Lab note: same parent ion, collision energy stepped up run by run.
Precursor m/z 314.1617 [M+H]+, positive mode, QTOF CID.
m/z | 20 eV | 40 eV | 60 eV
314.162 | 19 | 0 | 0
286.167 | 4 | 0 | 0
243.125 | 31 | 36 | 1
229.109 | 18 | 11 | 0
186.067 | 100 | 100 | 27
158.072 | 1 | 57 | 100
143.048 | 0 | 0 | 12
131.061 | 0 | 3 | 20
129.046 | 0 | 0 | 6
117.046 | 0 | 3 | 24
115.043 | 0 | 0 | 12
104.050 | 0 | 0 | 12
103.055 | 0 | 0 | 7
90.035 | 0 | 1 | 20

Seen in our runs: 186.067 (C10H8N3O+) tops the low-energy scan, 158.072 (C9H8N3+) tops the high-energy scan.
FORMULA: C16H19N5O2
SMILES: CC1C(=O)N(C)CCN1C(=O)c1ccc(-c2ncn(C)n2)cc1
